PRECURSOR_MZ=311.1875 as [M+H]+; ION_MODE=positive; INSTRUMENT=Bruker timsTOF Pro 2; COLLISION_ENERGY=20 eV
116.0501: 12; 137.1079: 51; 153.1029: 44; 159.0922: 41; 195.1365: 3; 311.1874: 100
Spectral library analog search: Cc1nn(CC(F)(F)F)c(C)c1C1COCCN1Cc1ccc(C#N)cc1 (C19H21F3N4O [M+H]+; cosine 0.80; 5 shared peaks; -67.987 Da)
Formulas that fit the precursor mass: C15H31FOS2 (+0.6 ppm), C18H22N4O (+2.8 ppm), C17H27ClN2O (-3.1 ppm), C14H28ClFN2O2 (-6.8 ppm); 23 CHNOPSFCl formulas within 10 ppm
Elemental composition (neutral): C18H22N4O
Any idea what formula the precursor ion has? C18H23N4O+
Product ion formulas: 195.1365 C10H17N3O+, 159.0922 C10H11N2+, 153.1029 C8H13N2O+, 137.1079 C8H13N2+, 116.0501 C8H6N+
SMILES: Cc1nn(C)c(C)c1C1COCCN1Cc1cccc(C#N)c1
